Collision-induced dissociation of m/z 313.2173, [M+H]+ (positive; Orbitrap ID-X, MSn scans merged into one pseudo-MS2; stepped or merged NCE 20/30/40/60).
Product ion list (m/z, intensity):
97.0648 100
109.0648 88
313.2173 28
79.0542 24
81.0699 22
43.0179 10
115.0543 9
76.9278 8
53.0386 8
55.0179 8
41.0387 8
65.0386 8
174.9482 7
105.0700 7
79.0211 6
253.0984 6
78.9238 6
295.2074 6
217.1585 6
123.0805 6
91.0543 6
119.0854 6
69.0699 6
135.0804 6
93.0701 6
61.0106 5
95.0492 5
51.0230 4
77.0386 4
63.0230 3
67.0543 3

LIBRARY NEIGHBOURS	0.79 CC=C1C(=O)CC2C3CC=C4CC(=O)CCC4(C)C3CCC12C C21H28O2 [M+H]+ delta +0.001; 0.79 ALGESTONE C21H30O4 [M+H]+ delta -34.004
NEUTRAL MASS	312.2089
FORMULA	C21H28O2
FRAGMENTS	109.0648 C7H9O+; 97.0648 C6H9O+; 81.0699 C6H9+; 79.0542 C6H7+; 43.0179 C2H3O+
CLASS	Lipids and lipid-like molecules > Steroids and steroid derivatives > Oxosteroids
NAME	16-Dehydroprogesterone
SMILES	CC(=O)C1=CCC2C3CCC4=CC(=O)CCC4(C)C3CCC12C
